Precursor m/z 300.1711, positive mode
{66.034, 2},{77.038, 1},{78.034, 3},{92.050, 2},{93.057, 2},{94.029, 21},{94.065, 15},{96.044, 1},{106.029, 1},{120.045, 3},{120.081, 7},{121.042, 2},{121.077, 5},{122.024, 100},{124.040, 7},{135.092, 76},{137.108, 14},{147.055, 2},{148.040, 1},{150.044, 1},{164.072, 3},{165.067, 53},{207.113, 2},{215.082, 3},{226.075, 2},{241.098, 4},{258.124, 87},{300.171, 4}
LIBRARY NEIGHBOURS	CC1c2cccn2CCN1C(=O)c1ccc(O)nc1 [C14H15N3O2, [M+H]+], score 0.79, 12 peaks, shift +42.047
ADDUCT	[M+H]+
FORMULA	C17H21N3O2
FRAGMENTS	258.124 C14H16N3O2+, 165.067 C8H9N2O2+, 137.108 C8H13N2+, 135.092 C8H11N2+, 124.040 C6H6NO2+, 122.024 C6H4NO2+, 94.065 C6H8N+, 94.029 C5H4NO+
SMILES	CC(C)Oc1ccc(C(=O)N2CCn3cccc3C2C)cn1
INSTRUMENT	Bruker timsTOF Pro 2
COLLISION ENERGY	stepped 20/40/60 eV
CCS	178.0
